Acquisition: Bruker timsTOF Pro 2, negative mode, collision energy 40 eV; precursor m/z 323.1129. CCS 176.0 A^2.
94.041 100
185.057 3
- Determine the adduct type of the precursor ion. [M-H]-
- Which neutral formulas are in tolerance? C10H21FN6OS2 (-0.2 ppm), C15H15F3N4O (+1.2 ppm), C9H17F5N4O3 (-5.9 ppm); 56 CHNOPSFCl formulas within 10 ppm
- Formula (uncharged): C15H15F3N4O
- Assign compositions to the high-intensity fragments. 185.057 C10H8F3-, 94.041 C4H4N3-
- Functional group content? amide, benzene ring, trifluoromethyl
- Report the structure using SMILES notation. C1(C(=O)NC(C)c2nc[nH]n2)(c2ccc(C(F)(F)F)cc2)CC1
